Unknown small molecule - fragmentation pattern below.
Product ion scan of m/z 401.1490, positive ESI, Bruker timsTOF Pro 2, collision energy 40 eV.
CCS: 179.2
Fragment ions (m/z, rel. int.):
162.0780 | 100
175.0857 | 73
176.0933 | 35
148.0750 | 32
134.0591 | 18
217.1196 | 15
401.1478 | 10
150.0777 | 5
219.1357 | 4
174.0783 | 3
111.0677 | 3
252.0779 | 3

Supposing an [M+H]+ ion, M works out to 401.1490 - 1.0073 = 400.1417 Da.
Taking C19H21ClN6O2 from the 148 candidates at 10 ppm (+0.7 ppm error, RDBE 12).
Fragment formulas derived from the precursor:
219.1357 C10H15N6+, loss of C9H7ClO2
217.1196 C10H13N6+, loss of C9H9ClO2
176.0933 C8H10N5+, loss of C11H12ClNO2
162.0780 C7H8N5+, loss of C12H14ClNO2
150.0777 C6H8N5+, loss of C13H14ClNO2
148.0750 C9H10NO+, loss of C10H12ClN5O
134.0591 C8H8NO+, loss of C11H14ClN5O
Putative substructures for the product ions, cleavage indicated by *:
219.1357 *N1CCN(c2cc(C)nc3ncnn23)CC1
217.1196 *N1CCN(c2cc(C)nc3ncnn23)CC1
150.0777 *N(*)c1cc(C)nc2ncnn12
What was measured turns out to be Cc1cc(N2CCN(C(=O)COc3ccc(Cl)cc3C)CC2)n2ncnc2n1, i.e. C19H21ClN6O2.
